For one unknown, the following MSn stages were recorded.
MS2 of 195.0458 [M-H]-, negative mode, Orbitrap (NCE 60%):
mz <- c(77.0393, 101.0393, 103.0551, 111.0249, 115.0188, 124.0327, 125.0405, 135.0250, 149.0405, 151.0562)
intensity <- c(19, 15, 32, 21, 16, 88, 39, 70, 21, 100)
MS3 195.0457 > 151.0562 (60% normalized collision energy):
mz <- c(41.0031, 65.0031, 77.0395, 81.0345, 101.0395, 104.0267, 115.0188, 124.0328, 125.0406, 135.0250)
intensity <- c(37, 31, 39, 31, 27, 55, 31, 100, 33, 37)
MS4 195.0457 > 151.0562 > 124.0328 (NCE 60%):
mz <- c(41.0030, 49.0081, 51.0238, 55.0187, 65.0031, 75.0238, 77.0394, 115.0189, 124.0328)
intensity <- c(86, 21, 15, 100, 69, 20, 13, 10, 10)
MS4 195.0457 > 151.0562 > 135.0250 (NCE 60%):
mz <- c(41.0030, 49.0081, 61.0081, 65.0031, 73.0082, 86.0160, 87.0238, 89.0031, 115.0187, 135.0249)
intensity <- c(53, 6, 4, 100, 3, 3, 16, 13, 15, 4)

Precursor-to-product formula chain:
C10H8FO3- -(CO2)-> C9H8FO- -(C2H3)-> C7H5FO-
C10H8FO3- -(CO2)-> C9H8FO- -(CH4)-> C8H4FO-
Question: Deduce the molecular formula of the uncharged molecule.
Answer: C10H9FO3
Question: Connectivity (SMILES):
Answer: OC(=O)C1CCc2cc(F)ccc2O1
